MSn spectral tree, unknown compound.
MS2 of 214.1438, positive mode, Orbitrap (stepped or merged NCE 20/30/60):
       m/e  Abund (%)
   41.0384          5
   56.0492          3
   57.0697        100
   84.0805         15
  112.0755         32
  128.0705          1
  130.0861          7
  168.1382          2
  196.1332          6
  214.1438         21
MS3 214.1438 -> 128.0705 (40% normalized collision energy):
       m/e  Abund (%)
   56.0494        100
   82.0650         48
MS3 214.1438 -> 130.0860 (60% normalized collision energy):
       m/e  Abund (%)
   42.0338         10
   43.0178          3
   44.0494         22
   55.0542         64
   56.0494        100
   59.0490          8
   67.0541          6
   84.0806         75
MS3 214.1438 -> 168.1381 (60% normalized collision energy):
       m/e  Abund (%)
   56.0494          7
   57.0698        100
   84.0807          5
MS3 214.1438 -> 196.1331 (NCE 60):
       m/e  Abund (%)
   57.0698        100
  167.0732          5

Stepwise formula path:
C11H20NO3+ -(C5H10O)-> C6H10NO2+
C11H20NO3+ -(C5H8O)-> C6H12NO2+
C11H20NO3+ -(CH2O2)-> C10H18NO+
C11H20NO3+ -(H2O)-> C11H18NO2+
ADDUCT: [M+H]+
FORMULA: C11H19NO3
SMILES: CC(C)(C)C(=O)N1CCCC(C(=O)O)C1
